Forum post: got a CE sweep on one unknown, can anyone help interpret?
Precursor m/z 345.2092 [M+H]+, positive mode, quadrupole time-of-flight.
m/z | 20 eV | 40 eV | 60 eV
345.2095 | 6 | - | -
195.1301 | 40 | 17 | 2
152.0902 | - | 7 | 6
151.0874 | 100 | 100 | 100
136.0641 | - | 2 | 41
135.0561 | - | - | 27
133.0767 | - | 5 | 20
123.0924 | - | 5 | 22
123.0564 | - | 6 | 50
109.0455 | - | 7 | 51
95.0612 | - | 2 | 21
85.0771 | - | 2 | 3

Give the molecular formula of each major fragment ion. 195.1301 C11H16FN2+, 151.0874 C8H11N2O+, 136.0641 C7H8N2O+, 135.0561 C7H7N2O+, 123.0564 C6H7N2O+, 109.0455 C7H6F+
Which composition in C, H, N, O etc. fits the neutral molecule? C19H25FN4O
Deduced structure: Cc1n[nH]c(C(C)C)c1C(=O)N1CCN(Cc2cccc(F)c2)CC1
